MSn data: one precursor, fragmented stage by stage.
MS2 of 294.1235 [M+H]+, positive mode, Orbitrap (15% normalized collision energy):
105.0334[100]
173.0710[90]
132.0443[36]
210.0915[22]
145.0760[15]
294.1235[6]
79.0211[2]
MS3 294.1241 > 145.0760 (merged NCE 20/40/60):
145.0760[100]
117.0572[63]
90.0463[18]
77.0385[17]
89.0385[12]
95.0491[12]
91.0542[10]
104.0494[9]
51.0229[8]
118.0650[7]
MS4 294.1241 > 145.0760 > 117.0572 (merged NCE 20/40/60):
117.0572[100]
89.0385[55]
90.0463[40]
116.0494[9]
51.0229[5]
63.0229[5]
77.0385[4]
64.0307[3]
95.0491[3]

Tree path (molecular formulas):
C17H16N3O2+ -(C8H7NO2)-> C9H9N2+ -(CH2N)-> C8H7N+
FORMULA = C17H15N3O2
SMILES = Cc1noc(C(NC(=O)c2ccccc2)c2ccccc2)n1
